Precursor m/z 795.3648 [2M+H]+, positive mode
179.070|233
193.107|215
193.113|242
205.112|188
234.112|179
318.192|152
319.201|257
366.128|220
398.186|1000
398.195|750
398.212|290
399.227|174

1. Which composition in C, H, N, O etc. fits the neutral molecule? C17H27N5O4S
2. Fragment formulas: 398.186 C17H28N5O4S+, 318.192 C16H24N5O2+
3. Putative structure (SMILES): Cn1nccc1N1CCCC(N(CC(=O)NCC2CCC2)S(C)(=O)=O)C1=O
4. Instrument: Bruker timsTOF Pro 2
5. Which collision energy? 20/40/60 eV combined
6. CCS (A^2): 274.8
